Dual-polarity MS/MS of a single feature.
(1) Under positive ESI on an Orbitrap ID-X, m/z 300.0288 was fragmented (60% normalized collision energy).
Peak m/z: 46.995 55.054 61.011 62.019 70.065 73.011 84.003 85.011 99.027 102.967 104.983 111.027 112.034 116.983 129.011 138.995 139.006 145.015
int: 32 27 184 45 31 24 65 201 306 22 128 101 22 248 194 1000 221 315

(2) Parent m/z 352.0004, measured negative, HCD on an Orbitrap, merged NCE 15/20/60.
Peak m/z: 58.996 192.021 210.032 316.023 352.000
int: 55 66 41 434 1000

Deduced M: 317.0321 from 300.0288 as [M+H-H2O]+; 317.0310 from 352.0004 as [M+Cl]-.
Q: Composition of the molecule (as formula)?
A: C13H16ClNO2S2
Q: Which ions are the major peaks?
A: from the [M+H-H2O]+ precursor, 145.015 C6H9S2+, 138.995 C7H4ClO+, 116.983 C4H5S2+, 99.027 C5H7S+, 85.011 C4H5S+
Q: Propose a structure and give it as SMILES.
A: O=C(NCC1(O)CSCCSC1)c1cccc(Cl)c1
Q: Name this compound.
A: 3-Chloro-N-[(6-hydroxy-1,4-dithiepan-6-yl)methyl]benzamide
